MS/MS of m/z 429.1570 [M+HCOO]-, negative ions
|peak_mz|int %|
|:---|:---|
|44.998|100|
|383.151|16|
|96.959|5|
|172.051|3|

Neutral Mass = 384.1586
Formula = C23H20N4O2
Fragments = 383.151 C23H19N4O2-
Neutral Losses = CH2O2 (formic acid from the adduct) to 383.151
Rdbe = 16
Groups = amide, benzene ring, pyridine
Smiles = O=C(NCCCn1nc(-c2ccncc2)ccc1=O)c1ccc2ccccc2c1
Instrument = Orbitrap ID-X
Collision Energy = 15% (normalized)
